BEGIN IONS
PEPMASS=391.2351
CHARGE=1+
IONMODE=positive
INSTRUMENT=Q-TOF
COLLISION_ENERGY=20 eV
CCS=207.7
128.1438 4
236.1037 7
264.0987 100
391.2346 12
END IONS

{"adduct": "[M+H]+", "formula": "C20H30N4O4", "name": "ethyl 2-[(cyclooctylcarbamoyl)methyl]-3-oxo-2H,3H,5H,6H,7H,8H-pyrido[4,3-c]pyridazine-6-carboxylate", "smiles": "CCOC(=O)N1CCc2nn(CC(=O)NC3CCCCCCC3)c(=O)cc2C1"}
